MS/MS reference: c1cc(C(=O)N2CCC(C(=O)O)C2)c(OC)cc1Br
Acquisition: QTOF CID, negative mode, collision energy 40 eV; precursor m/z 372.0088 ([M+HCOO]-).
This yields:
78.9185 (100), 184.9603 (15), 213.9505 (6), 282.0144 (11), 326.0021 (21)
Ion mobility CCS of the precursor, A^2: 177.3
